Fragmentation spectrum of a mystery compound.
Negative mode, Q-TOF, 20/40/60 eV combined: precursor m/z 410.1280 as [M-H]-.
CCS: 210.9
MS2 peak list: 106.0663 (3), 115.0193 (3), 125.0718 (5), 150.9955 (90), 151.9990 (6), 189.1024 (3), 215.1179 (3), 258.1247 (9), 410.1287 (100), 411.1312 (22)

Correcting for [M-H]-, the parent compound comes out at 410.1280 + 1.0073 = 411.1353 Da.
Candidates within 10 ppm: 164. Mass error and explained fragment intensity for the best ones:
C17H19F2N5O5 -0.4 ppm, 85%
C22H22ClN3O3 +0.7 ppm, 85%
C21H22N3O4P +1.2 ppm, 85%
Both C22H22ClN3O3 and C17H19F2N5O5 annotate the same product ions, yet the formula is C22H22ClN3O3 (+0.7 ppm, RDBE 13).
Interpretation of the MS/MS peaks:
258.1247 C14H16N3O2-, loss of C8H5ClO
189.1024 C11H13N2O-, loss of C11H8ClNO2
150.9955 C8H4ClO-, loss of C14H17N3O2
125.0718 C6H9N2O-, loss of C16H12ClNO2
Here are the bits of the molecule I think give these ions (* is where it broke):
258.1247 *C(=O)N1CCN(CC(=O)Nc2ccc(C)cc2)CC1
150.9955 *c1cc2cc(Cl)ccc2o1
Formula C22H22ClN3O3 - structure Cc1ccc(NC(=O)CN2CCN(C(=O)c3cc4cc(Cl)ccc4o3)CC2)cc1.
